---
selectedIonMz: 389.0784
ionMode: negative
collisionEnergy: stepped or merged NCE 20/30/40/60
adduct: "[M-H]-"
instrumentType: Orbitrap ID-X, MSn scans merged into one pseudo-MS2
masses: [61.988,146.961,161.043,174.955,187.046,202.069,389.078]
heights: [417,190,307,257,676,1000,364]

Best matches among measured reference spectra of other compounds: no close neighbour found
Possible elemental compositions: C12H16FN6O6P (+1.0 ppm), C15H20Cl2N4O4 (-1.2 ppm), C19H19FN2O2S2 (-3.9 ppm); 98 CHNOPSFCl formulas within 5 ppm
So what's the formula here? C19H19FN2O2S2
Report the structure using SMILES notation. Cc1cccc(-c2nc(C)c(CCNS(=O)(=O)c3ccccc3F)s2)c1
